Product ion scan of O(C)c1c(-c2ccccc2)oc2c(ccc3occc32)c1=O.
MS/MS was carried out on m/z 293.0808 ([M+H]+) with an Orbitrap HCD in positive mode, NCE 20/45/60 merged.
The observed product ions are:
(105.033,2%) / (194.072,4%) / (221.060,8%) / (249.055,3%) / (250.062,8%) / (277.049,68%) / (278.057,39%) / (293.081,100%)
